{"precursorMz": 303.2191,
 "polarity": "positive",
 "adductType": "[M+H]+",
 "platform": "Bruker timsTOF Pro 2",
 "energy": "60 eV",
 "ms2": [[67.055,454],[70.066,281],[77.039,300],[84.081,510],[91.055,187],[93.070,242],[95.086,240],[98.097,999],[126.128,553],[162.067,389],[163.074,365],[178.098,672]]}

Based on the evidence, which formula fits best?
C17H26N4O
Predicted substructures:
tertiary amine; nitrile; piperidine
Resolved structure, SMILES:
CCc1nn(CCC2CCCCN2C)c(=O)c(C#N)c1CC
